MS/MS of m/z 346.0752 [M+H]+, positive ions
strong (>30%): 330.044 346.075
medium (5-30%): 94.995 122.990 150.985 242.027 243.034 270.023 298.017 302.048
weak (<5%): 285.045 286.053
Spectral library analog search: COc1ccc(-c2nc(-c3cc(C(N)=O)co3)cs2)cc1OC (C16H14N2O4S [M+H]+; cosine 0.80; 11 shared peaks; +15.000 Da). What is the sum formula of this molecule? C17H15NO5S. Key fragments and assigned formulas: 330.044 C16H12NO5S+, 302.048 C15H12NO4S+, 298.017 C15H8NO4S+, 270.023 C14H8NO3S+, 242.027 C13H8NO2S+. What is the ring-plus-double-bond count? 11. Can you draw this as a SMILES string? COC(=O)c1coc(-c2csc(-c3ccc(OC)c(OC)c3)n2)c1. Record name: methyl 5-[2-(3,4-dimethoxyphenyl)-1,3-thiazol-4-yl]furan-3-carboxylate. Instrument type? Bruker timsTOF Pro 2. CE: 20/40/60 eV combined. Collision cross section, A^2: 183.6.
